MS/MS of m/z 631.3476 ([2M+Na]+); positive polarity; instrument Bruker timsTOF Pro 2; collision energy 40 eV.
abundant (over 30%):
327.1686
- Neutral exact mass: 304.1787
- Which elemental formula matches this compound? C17H24N2O3
